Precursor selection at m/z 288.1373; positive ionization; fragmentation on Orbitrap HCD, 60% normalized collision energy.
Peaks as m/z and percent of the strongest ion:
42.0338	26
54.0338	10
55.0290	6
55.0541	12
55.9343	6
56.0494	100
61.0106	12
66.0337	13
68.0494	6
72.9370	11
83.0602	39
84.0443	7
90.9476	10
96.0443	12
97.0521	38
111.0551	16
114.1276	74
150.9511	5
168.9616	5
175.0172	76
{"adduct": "[M+H]+", "fragments": "175.0172 C5H7N2O3S+; 114.1276 C7H16N+; 111.0551 C5H7N2O+; 97.0521 C5H7NO+; 83.0602 C4H7N2+; 66.0337 C4H4N+; 56.0494 C3H6N+; 42.0338 C2H4N+", "formula": "C12H21N3O3S", "smiles": "CCC1CCN(S(=O)(=O)NCc2ocnc2C)CC1"}
